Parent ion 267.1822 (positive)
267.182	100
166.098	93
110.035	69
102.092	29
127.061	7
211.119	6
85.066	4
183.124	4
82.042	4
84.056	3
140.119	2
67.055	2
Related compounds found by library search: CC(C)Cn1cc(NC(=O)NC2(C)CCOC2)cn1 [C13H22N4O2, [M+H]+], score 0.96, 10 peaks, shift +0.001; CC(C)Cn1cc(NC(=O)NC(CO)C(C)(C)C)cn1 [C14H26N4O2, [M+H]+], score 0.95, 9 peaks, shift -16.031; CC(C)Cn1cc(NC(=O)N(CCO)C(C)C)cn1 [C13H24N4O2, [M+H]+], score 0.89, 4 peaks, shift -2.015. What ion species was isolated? [M+H]+. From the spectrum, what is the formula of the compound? C13H22N4O2. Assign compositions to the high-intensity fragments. 166.098 C8H12N3O+, 110.035 C4H4N3O+, 102.092 C5H12NO+. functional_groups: urea; pyrazole. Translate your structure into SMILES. CC(C)Cn1cc(NC(=O)NC2CCOCC2)cn1. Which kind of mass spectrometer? Bruker timsTOF Pro 2. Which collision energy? 20/40/60 eV combined. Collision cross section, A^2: 174.5.
